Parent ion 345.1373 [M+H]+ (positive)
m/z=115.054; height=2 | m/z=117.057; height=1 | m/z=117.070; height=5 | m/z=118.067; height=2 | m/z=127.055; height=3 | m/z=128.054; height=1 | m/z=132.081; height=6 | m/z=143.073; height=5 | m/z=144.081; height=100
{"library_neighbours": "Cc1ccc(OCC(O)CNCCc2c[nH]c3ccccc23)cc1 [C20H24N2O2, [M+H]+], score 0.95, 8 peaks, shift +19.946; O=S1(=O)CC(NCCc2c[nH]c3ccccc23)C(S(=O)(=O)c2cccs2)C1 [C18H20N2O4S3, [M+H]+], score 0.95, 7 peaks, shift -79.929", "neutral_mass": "344.1292", "formula": "C19H21ClN2O2", "fragments": "144.081 C10H10N+; 143.073 C10H9N+; 132.081 C9H10N+", "smiles": "OC(CNCCc1c[nH]c2ccccc12)COc1ccc(Cl)cc1", "instrument": "Bruker timsTOF Pro 2", "collision_energy": "40 eV", "ccs": "179.1"}
